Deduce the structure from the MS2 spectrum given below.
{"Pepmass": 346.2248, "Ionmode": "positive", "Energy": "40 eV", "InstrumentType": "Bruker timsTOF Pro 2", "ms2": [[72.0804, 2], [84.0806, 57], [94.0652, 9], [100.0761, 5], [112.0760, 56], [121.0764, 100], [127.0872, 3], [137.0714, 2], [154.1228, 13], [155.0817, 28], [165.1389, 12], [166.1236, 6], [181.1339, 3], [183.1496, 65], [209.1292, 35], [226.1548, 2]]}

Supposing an [M+H]+ ion, M works out to 346.2248 - 1.0073 = 345.2175 Da.
Formula: C18H27N5O2, +3.0 ppm, RDBE 8 (one of 17 candidates at 10 ppm).
Identify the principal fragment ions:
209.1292 C11H17N2O2+, loss of C7H11N3
183.1496 C10H19N2O+, loss of C8H9N3O
165.1389 C10H17N2+, loss of C8H11N3O2
155.0817 C7H11N2O2+, loss of C11H17N3
154.1228 C9H16NO+, loss of C9H12N4O
121.0764 C7H9N2+, loss of C11H19N3O2
112.0760 C6H10NO+, loss of C12H18N4O
94.0652 C6H8N+, loss of C12H20N4O2
84.0806 C5H10N+, loss of C13H18N4O2; tetrahydropyridinium (piperidine type)
Substructures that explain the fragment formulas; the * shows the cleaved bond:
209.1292 *C(=O)N1CCCC(C(=O)NCC2CC2)C1
183.1496 *N1CCCC(C(=O)NCC2CC2)C1
121.0764 *C1CCCc2cn[nH]c21
84.0806 *C1CCCN(*)C1
Formula C18H27N5O2 - structure O=C(NCC1CC1)C1CCCN(C(=O)NC2CCCc3cn[nH]c32)C1.
